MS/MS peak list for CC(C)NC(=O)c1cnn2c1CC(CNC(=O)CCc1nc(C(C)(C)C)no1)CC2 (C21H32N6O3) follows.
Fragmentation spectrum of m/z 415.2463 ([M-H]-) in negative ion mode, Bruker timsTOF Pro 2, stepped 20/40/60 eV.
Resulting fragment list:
**+++ (above 30% of base peak)** 415.246
**++ (5-30%)** 133.078 / 218.131 / 297.137
**+ (below 5%)** 113.034 / 153.053 / 289.165 / 290.164
